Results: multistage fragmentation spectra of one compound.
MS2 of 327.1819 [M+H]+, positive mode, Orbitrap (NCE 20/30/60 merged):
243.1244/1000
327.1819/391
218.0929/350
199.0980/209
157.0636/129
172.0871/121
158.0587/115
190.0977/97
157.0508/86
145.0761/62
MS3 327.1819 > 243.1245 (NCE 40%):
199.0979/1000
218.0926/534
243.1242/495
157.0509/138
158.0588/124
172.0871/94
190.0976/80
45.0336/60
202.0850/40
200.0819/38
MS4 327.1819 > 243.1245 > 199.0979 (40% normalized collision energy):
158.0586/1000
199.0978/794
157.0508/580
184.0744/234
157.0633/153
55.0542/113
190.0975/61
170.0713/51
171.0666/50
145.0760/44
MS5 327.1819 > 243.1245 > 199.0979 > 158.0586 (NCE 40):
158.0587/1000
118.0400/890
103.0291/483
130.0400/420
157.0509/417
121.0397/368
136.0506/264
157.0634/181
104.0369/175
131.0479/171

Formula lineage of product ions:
C18H23N4O2+ -(C5H8O)-> C13H15N4O+ -(C2H4O)-> C11H11N4+ -(C3H5)-> C8H6N4+
- Top-ranked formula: C18H22N4O2
- Proposed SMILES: O=C(c1ccnc2nc(CC3CC3)[nH]c12)N1CCOCC12CCC2
